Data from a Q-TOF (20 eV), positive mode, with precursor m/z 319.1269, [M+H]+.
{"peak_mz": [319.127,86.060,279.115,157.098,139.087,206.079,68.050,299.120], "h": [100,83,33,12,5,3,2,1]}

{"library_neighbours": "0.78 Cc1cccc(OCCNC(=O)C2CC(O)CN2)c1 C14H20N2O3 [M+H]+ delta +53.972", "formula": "C14H17F3N2O3", "fragments": "279.115 C14H16FN2O3+; 206.079 C9H11F3NO+; 157.098 C7H13N2O2+; 139.087 C7H11N2O+; 86.060 C4H8NO+", "groups": "amide; alcohol; secondary amine; benzene ring; pyrrolidine; trifluoromethyl", "name": "4-hydroxy-N-{2-[4-(trifluoromethyl)phenoxy]ethyl}pyrrolidine-2-carboxamide", "smiles": "O=C(NCCOc1ccc(C(F)(F)F)cc1)C1CC(O)CN1"}
